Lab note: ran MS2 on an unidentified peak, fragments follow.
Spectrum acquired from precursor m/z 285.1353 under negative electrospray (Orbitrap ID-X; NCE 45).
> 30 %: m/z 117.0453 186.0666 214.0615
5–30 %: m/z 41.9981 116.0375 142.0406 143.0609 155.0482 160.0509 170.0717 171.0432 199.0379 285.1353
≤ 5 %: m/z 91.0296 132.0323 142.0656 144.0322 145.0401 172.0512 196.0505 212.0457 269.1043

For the [M-H]- case the neutral comes to 285.1353 + 1.0073 = 286.1426 Da.
Q: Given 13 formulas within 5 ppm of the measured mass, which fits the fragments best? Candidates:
C15H18N4O2 -1.4 ppm, 100%
C10H19ClN8 +1.6 ppm, 52%
C7H20ClFN8O -2.4 ppm, 56%
C8H15FN10O +4.0 ppm, 72%
C15H18N4O2 was retained as the molecular formula: -1.4 ppm, RDBE 9, best fragment agreement.
Top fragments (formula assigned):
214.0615 C11H8N3O2-, loss of pyrrolidine (C4H9N)
199.0379 C10H5N3O2-, loss of C5H12N
186.0666 C10H8N3O-, loss of C5H9NO
170.0717 C10H8N3-, loss of C5H9NO2
117.0453 C7H5N2-, loss of C8H12N2O2
116.0375 C7H4N2-, loss of C8H13N2O2
41.9981 CNO-, loss of C14H17N3O; cyanate
Confirmed: CC(NC(=O)c1ccc2cn[nH]c2c1)C(=O)N1CCCC1 (C15H18N4O2).
